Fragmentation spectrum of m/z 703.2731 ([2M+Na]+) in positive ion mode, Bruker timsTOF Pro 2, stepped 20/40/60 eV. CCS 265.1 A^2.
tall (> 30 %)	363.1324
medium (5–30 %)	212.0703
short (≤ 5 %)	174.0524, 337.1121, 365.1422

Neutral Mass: 340.1423
Precursor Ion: C38H40N4NaO8+
Formula: C19H20N2O4
Rdbe: 11
Groups: ester, amide, benzene ring, pyridine
Name: (3-carbamoylphenyl)methyl 2-oxo-1H,2H,5H,6H,7H,8H,9H-cyclohepta[b]pyridine-3-carboxylate
Smiles: NC(=O)c1cccc(COC(=O)c2cc3c([nH]c2=O)CCCCC3)c1
